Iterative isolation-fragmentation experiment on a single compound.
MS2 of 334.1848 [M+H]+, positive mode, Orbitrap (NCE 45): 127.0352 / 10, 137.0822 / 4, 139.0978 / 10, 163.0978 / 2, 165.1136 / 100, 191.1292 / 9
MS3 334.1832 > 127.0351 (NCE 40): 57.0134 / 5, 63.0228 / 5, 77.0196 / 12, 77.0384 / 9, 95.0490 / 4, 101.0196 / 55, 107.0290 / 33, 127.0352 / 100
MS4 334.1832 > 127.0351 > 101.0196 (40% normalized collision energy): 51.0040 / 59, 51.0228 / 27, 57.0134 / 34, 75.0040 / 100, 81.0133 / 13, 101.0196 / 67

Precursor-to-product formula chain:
C17H22F2N5+ -(C10H17N5)-> C7H5F2+ -(C2H2)-> C5H3F2+
formula: C17H21F2N5
smiles: n1c(NCC)ccnc1N1CCN(Cc2ccc(F)c(F)c2)CC1
